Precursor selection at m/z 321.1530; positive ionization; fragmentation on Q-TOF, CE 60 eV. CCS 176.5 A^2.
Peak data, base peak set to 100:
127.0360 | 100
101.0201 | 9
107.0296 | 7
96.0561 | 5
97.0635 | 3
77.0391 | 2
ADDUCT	[M+H]+
PRECURSOR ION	C16H19F2N4O+
FRAGMENTS	127.0360 C7H5F2+; 107.0296 C7H4F+; 96.0561 C4H6N3+
FORMULA	C16H18F2N4O
RDBE	9
GROUPS	urea; benzene ring; pyrazole; aryl fluoride
SMILES	c1nn(Cc2cc(F)ccc2F)c(NC(=O)NCC2CC2)c1C
